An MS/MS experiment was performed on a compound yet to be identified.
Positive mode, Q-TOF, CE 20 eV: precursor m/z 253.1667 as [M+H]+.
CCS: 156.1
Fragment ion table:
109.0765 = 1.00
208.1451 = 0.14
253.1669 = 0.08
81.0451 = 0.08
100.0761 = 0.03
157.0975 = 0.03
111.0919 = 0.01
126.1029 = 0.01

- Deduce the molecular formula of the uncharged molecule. C12H20N4O2
- Annotated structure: CCn1nccc1CN1CC(OC)CC1C(N)=O
